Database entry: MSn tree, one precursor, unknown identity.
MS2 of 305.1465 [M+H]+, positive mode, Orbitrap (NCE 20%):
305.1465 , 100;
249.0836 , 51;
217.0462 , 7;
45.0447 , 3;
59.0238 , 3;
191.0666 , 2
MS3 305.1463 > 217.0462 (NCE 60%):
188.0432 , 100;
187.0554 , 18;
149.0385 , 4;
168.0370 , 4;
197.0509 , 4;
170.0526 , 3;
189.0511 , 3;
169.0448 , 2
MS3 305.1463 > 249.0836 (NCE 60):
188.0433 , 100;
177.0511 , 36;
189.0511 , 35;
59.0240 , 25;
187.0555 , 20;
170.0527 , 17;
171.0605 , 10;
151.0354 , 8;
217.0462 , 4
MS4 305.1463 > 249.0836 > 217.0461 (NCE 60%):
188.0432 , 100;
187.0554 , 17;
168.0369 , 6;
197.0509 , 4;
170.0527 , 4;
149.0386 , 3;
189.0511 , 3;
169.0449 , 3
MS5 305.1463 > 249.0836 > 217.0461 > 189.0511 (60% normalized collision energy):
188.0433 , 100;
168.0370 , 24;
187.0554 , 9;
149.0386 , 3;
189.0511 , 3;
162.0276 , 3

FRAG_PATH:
C17H19F2N2O+ -(C4H12N2)-> C13H7F2O+
C17H19F2N2O+ -(C4H8)-> C13H11F2N2O+ -(H4N2)-> C13H7F2O+ -(CO)-> C12H7F2+
1. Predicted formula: C17H18F2N2O
2. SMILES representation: CCCCNNC(=O)c1ccc(-c2cccc(F)c2F)cc1
